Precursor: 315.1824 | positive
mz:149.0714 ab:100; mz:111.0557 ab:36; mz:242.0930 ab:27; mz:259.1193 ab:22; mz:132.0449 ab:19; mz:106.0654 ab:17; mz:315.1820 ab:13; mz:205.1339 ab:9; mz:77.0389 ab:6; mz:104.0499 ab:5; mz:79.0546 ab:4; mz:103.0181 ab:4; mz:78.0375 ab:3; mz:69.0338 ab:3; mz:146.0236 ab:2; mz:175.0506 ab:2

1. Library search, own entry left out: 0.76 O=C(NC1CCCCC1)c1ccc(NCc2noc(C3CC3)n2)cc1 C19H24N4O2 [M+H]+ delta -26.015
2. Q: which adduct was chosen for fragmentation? [M+H]+
3. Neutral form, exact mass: 314.1743
4. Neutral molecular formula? C17H22N4O2
5. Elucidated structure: CC(C)(C)NC(=O)c1ccc(NCc2nnc(C3CC3)o2)cc1
6. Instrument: Bruker timsTOF Pro 2
7. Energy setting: stepped 20/40/60 eV
8. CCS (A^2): 189.0
